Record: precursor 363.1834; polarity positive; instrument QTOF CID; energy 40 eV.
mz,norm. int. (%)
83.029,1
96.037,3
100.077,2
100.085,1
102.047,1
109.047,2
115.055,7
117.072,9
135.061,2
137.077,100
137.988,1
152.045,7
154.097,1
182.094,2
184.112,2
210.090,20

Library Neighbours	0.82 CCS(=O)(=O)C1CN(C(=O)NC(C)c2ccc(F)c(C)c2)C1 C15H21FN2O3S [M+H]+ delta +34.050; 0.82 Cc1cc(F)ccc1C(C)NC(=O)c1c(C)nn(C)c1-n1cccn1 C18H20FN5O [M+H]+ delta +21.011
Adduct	[M+H]+
Candidate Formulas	C20H27ClN2O2 (0.0 ppm), C12H29Cl2FN6O (-0.7 ppm), C18H23FN4O3 (+1.9 ppm), C15H25ClF2N6 (-10.0 ppm), C16H30F4S2 (+10.0 ppm); 64 CHNOPSFCl formulas within 10 ppm
Formula	C18H23FN4O3
Fragments	152.045 C6H6N3O2+, 137.077 C9H10F+, 115.055 C9H7+
Diagnostic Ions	100.077 = methylene-morpholinium
Smiles	C1(C)CN(C(=O)NC(C)c2ccc(F)c(C)c2)CC(c2nc(C)no2)O1
